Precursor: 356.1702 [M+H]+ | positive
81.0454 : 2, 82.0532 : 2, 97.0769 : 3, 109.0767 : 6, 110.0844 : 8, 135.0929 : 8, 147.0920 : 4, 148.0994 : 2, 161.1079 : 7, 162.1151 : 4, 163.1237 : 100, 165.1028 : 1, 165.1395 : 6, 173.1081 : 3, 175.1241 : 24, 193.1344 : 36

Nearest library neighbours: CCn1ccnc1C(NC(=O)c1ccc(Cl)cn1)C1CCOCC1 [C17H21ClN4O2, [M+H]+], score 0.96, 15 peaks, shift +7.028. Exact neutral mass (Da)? 355.1620. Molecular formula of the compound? C16H20F3N5O. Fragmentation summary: 193.1344 C11H17N2O+; 147.0920 C9H11N2+. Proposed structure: CCn1ccnc1C(Nc1nccc(C(F)(F)F)n1)C1CCOCC1. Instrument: Bruker timsTOF Pro 2. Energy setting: 40 eV. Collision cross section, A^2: 175.5.
